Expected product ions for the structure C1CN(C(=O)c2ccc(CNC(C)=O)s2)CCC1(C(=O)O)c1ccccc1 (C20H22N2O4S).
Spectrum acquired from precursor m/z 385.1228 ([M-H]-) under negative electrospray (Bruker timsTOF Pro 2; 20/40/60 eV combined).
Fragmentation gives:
341.133 ... 100; 307.145 ... 3; 282.098 ... 3; 244.081 ... 3; 236.108 ... 4; 154.033 ... 46; 112.022 ... 6
